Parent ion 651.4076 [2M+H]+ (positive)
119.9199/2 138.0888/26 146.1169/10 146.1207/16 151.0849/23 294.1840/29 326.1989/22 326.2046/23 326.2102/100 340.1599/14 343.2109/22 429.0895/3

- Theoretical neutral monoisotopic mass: 325.2002
- Chemical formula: C16H27N3O4
- formula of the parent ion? C32H55N6O8+
- Fragment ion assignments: 151.0849 C8H11N2O+; 146.1169 C7H16NO2+
- Annotation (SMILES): COCC(NC(=O)NC1CCC(=O)NC12CCC2)C1CCCO1
- MS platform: Bruker timsTOF Pro 2
- CE: stepped 20/40/60 eV
- CCS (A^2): 273.4
